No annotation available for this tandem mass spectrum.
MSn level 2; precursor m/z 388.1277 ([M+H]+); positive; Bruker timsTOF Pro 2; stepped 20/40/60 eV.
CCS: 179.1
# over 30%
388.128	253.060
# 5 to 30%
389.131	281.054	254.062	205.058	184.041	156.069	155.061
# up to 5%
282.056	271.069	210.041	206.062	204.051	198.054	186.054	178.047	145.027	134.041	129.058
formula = C20H16F3N3O2
smiles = Cc1cc(=O)c(C(=O)N(C)c2ccccc2)nn1-c1cccc(C(F)(F)F)c1
name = N,6-dimethyl-4-oxo-N-phenyl-1-[3-(trifluoromethyl)phenyl]-1,4-dihydropyridazine-3-carboxamide
